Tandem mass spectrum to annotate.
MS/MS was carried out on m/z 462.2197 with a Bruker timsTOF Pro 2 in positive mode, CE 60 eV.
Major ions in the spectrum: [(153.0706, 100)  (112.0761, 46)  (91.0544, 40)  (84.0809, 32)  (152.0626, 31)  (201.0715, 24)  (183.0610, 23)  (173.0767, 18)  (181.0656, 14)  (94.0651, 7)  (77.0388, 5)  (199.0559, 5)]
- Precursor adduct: [M+H]+
- What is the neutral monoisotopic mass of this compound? 461.2115
- Precursor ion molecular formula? C27H29FN3O3+
- Fragment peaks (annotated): 201.0715 C13H10FO+; 183.0610 C13H8F+; 112.0761 C6H10NO+; 91.0544 C7H7+; 84.0809 C5H10N+
- Assign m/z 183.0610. C13H8F+
- The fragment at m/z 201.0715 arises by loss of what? C14H19N3O2
- Hallmark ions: 91.0544 = benzyl/tropylium, 84.0809 = tetrahydropyridinium (piperidine type), 77.0388 = phenyl
- What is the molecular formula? C27H28FN3O3
- Double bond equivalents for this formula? 15
- Substructure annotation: amide, urea, benzene ring, piperidine, aryl fluoride
- Any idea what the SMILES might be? O=C(NCc1ccccc1)C1CCN(C(=O)NCc2ccccc2Oc2ccc(F)cc2)CC1
- Chemical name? N4-benzyl-N1-{[2-(4-fluorophenoxy)phenyl]methyl}piperidine-1,4-dicarboxamide
